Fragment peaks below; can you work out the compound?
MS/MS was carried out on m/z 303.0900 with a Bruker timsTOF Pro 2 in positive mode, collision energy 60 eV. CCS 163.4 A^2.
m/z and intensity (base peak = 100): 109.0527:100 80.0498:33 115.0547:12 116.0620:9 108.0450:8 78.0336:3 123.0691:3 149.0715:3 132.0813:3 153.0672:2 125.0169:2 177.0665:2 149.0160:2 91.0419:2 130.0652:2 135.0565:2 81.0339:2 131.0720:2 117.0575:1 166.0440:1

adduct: [M+H]+
formula: C16H15ClN2O2
smiles: Cn1ccc(C(=O)NC2CC2c2cccc(Cl)c2)cc1=O
